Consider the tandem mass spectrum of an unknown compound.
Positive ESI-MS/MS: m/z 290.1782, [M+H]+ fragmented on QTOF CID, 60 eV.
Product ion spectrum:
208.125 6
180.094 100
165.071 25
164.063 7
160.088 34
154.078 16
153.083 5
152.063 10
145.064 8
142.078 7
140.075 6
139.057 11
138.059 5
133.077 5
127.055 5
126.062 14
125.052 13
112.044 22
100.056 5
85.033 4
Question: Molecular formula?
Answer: C15H20FN5
Question: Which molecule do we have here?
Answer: 4-ethyl-5-fluoro-6-[3-(4-methyl-1H-pyrazol-1-yl)piperidin-1-yl]pyrimidine
Question: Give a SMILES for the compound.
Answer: CCc1ncnc(N2CCCC(n3cc(C)cn3)C2)c1F
